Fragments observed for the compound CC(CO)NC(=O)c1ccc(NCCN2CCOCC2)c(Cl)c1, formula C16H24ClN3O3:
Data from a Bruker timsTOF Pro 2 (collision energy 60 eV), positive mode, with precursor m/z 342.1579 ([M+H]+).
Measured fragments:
strong (>30%): 114.0923
medium (5-30%): 68.0496 70.0661 83.0745 84.0819 91.0554 117.0587 118.0796 119.0692 119.0735 125.0141 153.0328 154.0077 154.0412 180.0232 197.0481
CCS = 187.4
